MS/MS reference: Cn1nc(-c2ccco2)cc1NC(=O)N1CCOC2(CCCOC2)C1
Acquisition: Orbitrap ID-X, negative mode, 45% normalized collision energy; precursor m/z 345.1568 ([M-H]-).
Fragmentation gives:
- high: 96.0813 [C6H10N-], 99.0446 [C5H7O2-], 162.0667 [C8H8N3O-]
- mid: 69.0340 [C4H5O-], 147.0432 [C7H5N3O-]
- low: 108.0814 [C7H10N-], 126.0917 [C7H12NO-], 188.0462 [C9H6N3O2-]
